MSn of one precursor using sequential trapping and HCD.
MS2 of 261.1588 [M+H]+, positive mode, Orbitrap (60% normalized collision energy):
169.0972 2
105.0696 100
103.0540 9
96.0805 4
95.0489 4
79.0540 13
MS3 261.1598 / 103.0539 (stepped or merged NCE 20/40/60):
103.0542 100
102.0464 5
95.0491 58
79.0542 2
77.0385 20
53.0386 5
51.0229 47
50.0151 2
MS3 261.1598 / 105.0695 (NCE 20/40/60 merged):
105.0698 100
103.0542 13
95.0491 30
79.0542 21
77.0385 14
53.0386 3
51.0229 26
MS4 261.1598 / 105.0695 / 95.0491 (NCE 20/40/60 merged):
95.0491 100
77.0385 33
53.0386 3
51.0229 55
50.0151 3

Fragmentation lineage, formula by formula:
C15H21N2O2+, minus C7H14N2O2 gives C8H7+
C15H21N2O2+, minus C7H12N2O2 gives C8H9+
{"formula": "C15H20N2O2", "class": "Organoheterocyclic compounds > Azaspirodecane derivatives", "name": "fenspiride", "smiles": "c1cccc(CCN2CCC3(CC2)CNC(=O)O3)c1"}
